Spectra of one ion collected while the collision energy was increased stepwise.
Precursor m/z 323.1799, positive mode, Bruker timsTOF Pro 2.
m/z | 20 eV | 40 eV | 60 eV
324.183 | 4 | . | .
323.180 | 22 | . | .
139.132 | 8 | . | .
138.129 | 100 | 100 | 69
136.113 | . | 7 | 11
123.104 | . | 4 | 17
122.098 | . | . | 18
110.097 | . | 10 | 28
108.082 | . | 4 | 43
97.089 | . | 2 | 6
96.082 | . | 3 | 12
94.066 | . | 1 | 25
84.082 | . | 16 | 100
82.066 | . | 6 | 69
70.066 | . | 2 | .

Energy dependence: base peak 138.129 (C9H16N+) at low CE -> 84.082 (C5H10N+) at high CE.
Ionization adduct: [M+H]+. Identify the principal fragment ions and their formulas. 138.129 C9H16N+, 136.113 C9H14N+, 123.104 C8H13N+, 122.098 C8H12N+, 110.097 C7H12N+, 108.082 C7H10N+, 96.082 C6H10N+, 94.066 C6H8N+. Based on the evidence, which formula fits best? C17H26N2O2S. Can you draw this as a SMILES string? C=C(C)CN1CCC(Nc2ccccc2S(=O)(=O)CC)CC1.
